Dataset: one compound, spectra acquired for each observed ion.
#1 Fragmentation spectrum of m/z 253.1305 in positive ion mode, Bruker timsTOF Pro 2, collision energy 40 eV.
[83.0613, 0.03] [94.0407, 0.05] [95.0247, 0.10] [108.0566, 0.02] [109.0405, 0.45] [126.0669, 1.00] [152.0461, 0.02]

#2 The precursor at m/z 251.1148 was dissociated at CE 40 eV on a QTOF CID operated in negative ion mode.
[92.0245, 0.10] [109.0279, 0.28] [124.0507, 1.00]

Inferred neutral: 252.1232 from 253.1305 as [M+H]+; 252.1221 from 251.1148 as [M-H]-
Formula: C11H16N4O3
Fragments: from the [M-H]- precursor, 124.0507 C5H6N3O-, 109.0279 C6H5O2-, 92.0245 C4H2N3-
Smiles: COc1nccc(NC(=O)NC2(CO)CCC2)n1
Name: 3-[1-(hydroxymethyl)cyclobutyl]-1-(2-methoxypyrimidin-4-yl)urea
